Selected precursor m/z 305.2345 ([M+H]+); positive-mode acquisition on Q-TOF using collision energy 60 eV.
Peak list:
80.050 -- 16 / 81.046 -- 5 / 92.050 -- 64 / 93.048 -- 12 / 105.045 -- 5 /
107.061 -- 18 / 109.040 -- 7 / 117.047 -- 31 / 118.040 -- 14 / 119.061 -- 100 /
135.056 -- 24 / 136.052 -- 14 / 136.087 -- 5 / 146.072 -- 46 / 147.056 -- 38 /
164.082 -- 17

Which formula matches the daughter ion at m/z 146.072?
C8H8N3+
What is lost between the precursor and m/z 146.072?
C9H21NO
Which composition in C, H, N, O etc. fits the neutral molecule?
C17H28N4O
Tentative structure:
CN(C(=O)c1cn[nH]c1C1CCNC1)C1CC(C(C)(C)C)C1
